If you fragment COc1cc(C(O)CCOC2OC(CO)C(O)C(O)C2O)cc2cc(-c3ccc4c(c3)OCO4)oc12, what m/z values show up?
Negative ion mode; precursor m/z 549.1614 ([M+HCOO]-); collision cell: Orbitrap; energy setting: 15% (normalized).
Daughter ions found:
**s, >30%** 44.998,161.046,503.155,549.160
**m, 5-30%** 59.014,71.014,89.024,101.024,113.024,119.035,179.056
**w, <5%** 143.035
